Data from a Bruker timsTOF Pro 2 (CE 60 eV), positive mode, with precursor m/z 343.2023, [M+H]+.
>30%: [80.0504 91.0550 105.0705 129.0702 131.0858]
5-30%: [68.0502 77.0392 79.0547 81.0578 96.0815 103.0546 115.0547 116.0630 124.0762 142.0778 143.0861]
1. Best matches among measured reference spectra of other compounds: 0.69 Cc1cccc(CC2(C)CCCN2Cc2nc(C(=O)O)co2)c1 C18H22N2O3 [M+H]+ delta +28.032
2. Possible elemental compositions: C13H26N8OS (0.0 ppm), C20H26N2O3 (+2.0 ppm), C15H26F4N2O2 (+5.8 ppm), C13H31FN4OS2 (+7.9 ppm), C16H22N8O (+9.8 ppm); 40 CHNOPSFCl formulas within 10 ppm
3. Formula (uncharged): C20H26N2O3
4. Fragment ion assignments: 129.0702 C10H9+; 105.0705 C8H9+; 91.0550 C7H7+
5. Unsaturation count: 9
6. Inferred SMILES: N(Cc1c(C)noc1CC)C(=O)C1CCCOC1c1ccc(C)cc1
